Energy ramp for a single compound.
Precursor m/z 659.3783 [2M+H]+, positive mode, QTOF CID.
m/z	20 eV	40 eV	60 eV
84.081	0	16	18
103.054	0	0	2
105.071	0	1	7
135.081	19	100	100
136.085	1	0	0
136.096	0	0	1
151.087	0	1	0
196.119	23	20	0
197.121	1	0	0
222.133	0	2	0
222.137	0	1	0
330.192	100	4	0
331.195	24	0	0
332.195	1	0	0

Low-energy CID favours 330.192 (C17H24N5O2+), whereas high-energy CID favours 135.081 (C9H11O+).
1. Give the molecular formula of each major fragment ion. 330.192 C17H24N5O2+; 196.119 C8H14N5O+; 135.081 C9H11O+; 84.081 C5H10N+
2. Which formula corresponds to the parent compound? C17H23N5O2
3. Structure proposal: COc1ccccc1C(C)NC(=O)c1cn(C2CCNCC2)nn1
